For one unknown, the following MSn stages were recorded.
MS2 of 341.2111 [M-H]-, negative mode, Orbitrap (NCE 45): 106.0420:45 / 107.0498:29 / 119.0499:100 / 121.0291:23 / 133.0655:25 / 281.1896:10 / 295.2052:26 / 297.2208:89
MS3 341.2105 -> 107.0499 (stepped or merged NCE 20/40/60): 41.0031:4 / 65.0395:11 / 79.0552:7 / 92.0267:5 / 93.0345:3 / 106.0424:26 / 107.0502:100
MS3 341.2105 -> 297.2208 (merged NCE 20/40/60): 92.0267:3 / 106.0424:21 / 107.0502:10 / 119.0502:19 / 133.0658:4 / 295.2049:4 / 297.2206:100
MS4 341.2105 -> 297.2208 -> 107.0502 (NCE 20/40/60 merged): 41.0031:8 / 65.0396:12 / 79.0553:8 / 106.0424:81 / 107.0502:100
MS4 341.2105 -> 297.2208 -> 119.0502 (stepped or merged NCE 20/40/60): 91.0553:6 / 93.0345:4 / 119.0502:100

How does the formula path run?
C22H29O3- -(C15H22O2)-> C7H7O-
C22H29O3- -(CO2)-> C21H29O- -(C14H22)-> C7H7O-
C22H29O3- -(CO2)-> C21H29O- -(C13H22)-> C8H7O-
Neutral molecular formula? C22H30O3. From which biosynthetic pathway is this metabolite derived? Polyketides > Aromatic polyketides. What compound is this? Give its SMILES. C(CCCCCC=CCC=CCC=C)Cc1cccc(O)c1C(=O)O. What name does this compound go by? 2-Hydroxy-6-pentadeca-8,11,14-trienylbenzoic acid.
